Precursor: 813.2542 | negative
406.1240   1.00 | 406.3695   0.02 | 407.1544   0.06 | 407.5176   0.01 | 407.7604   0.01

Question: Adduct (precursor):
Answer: [2M-H]-
Question: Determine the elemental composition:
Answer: C22H21N3O3S
Question: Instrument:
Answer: Bruker timsTOF Pro 2
Question: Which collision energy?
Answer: 40 eV
Question: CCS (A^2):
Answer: 265.3
